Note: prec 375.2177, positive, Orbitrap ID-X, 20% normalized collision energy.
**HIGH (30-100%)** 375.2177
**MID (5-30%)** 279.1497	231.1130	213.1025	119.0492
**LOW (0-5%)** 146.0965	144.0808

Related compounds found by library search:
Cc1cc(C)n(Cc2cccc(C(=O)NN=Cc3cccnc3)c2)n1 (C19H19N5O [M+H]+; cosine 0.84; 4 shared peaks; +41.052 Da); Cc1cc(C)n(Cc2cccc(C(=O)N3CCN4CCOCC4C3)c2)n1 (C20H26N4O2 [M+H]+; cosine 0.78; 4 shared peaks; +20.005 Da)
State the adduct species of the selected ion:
[M+H]+
If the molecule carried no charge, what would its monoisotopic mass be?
374.2107
Q: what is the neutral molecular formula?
C23H26N4O
Structure, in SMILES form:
Cc1cc(C)n(Cc2cccc(C(=O)N3CC(N)C(c4ccccc4)C3)c2)n1
